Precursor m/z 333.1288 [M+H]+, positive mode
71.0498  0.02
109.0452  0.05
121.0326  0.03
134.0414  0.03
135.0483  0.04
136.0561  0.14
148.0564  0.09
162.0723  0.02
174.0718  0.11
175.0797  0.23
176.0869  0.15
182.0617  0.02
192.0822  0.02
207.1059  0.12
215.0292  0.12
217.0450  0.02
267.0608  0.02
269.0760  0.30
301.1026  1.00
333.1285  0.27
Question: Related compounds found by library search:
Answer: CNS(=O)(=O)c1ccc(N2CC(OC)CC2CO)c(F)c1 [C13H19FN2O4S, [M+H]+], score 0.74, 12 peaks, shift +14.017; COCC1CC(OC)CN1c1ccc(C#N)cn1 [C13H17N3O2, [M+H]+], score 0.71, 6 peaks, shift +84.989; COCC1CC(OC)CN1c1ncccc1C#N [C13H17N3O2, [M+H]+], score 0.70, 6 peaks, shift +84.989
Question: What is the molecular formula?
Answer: C14H21FN2O4S
Question: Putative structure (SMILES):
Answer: CNS(=O)(=O)c1ccc(N2CC(OC)CC2COC)c(F)c1
Question: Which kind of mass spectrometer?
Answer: Bruker timsTOF Pro 2
Question: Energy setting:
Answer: stepped 20/40/60 eV
Question: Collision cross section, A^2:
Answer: 174.8
